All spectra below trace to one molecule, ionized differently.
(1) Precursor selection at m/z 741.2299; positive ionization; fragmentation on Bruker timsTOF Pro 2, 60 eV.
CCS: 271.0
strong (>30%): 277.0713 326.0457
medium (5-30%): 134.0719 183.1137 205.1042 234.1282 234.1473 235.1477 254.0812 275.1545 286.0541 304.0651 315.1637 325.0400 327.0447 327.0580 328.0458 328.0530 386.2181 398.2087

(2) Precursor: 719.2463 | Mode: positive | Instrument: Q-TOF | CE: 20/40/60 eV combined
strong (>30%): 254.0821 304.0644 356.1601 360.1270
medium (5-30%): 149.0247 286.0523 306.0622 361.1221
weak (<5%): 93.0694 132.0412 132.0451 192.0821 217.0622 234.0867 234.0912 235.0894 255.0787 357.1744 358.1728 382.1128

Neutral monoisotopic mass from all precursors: 359.1203 from 741.2299 as [2M+Na]+, 359.1195 from 719.2463 as [2M+H]+.
- Assigned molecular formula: C19H21NO4S
- Annotated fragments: from the [2M+Na]+ precursor, 326.0457 C15H13NNaO4S+, 254.0812 C15H12NO3+
- Proposed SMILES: CC(C)(C)S(=O)Cc1cccc(NC(=O)c2ccc(C(=O)O)cc2)c1
